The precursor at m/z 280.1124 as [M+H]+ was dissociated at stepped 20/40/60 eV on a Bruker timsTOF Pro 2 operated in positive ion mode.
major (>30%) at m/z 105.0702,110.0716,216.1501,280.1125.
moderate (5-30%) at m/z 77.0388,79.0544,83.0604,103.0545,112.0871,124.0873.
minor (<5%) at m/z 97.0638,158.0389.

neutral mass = 279.1041
precursor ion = C13H18N3O2S+
fragments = 112.0871 C5H10N3+; 110.0716 C5H8N3+; 105.0702 C8H9+; 103.0545 C8H7+; 83.0604 C4H7N2+; 79.0544 C6H7+; 77.0388 C6H5+
diagnostic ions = 77.0388 = phenyl
formula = C13H17N3O2S
rdbe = 7
groups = sulfonamide; benzene ring; pyrazole
name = N-(1,3-dimethyl-1H-pyrazol-5-yl)-2-phenylethane-1-sulfonamide
smiles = Cc1cc(NS(=O)(=O)CCc2ccccc2)n(C)n1
